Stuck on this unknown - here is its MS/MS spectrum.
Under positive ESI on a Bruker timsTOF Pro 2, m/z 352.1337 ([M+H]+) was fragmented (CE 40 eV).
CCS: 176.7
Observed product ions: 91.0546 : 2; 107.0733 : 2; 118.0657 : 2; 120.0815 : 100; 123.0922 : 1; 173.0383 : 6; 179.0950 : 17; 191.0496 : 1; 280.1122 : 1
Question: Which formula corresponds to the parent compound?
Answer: C16H21N3O4S
Question: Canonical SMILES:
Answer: c1(C)nc(S(=O)(=O)N(CCC(=O)O)c2ccccc2C)cn1CC
